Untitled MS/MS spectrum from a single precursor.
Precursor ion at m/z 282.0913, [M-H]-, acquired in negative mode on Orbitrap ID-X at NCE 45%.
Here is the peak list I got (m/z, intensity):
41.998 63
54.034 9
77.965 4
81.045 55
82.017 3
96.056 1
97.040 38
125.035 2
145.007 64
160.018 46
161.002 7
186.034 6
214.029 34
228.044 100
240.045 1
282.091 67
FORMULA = C12H17N3O3S
SMILES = c1(S(=O)(=O)NC(=O)C2CC=CCC2C)ccnn1C
